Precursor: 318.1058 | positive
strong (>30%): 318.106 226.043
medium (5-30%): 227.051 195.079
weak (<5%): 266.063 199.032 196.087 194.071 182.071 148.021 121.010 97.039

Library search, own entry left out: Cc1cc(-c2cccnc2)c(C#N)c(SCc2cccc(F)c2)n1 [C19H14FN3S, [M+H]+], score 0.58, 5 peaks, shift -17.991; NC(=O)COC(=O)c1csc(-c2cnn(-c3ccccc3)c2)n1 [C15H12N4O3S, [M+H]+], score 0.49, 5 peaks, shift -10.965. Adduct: [M+H]+. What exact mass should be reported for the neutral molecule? 317.0987. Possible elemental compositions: C10H19Cl2F2N5 (-0.1 ppm), C19H15N3S (-0.5 ppm), C16H16FN3OS (-4.1 ppm); 28 CHNOPSFCl formulas within 5 ppm. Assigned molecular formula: C19H15N3S. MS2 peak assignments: 227.051 C12H9N3S+, 226.043 C12H8N3S+, 195.079 C12H9N3+. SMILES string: Cc1ccc(Sc2c(-c3ccccc3)nc3ncccn23)cc1. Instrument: Orbitrap ID-X. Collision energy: merged NCE 20/60.
